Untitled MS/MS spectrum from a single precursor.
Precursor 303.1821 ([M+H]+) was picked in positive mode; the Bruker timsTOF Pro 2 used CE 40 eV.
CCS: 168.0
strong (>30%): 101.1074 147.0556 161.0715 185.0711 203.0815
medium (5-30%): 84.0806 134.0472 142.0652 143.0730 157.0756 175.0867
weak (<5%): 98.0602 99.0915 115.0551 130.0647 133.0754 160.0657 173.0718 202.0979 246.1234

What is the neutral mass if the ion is [M+H]+? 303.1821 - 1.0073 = 302.1748 Da.
Got 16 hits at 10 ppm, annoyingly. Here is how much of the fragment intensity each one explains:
C8H24ClFN8O +0.9 ppm, 50%
C16H22N4O2 +1.8 ppm, 99%
C11H23ClN8 +4.6 ppm, 92%
C9H19FN10O +6.9 ppm, 56%
Formula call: C16H22N4O2 | +1.8 ppm | RDBE 8
The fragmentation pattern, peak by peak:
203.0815 C11H11N2O2+, loss of C5H12N2
185.0711 C11H9N2O+, loss of C5H14N2O
175.0867 C10H11N2O+, loss of C6H12N2O
161.0715 C9H9N2O+, loss of C7H14N2O
147.0556 C8H7N2O+, loss of C8H16N2O
101.1074 C5H13N2+, loss of C11H10N2O2
84.0806 C5H10N+, loss of C11H13N3O2
Putative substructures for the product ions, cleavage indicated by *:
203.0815 *C(=O)CCCc1ccc2[nH]c(=O)[nH]c2c1
175.0867 *CCCc1ccc2[nH]c(=O)[nH]c2c1
161.0715 *CCc1ccc2[nH]c(=O)[nH]c2c1
147.0556 *Cc1ccc2[nH]c(=O)[nH]c2c1
Best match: CC1CN(C(=O)CCCc2ccc3[nH]c(=O)[nH]c3c2)CCN1 [C16H22N4O2]
